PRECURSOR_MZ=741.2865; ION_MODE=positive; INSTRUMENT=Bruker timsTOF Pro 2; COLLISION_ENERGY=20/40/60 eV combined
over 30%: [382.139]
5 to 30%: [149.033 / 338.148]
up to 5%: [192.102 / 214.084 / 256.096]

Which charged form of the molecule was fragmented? [2M+Na]+
State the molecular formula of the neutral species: C18H21N3O5
Top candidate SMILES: COc1cc2c(cc1OC)C(CC(=O)O)N(C(=O)Cn1cccn1)CC2
Which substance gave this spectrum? 2-{6,7-dimethoxy-2-[2-(1H-pyrazol-1-yl)acetyl]-1,2,3,4-tetrahydroisoquinolin-1-yl}acetic acid
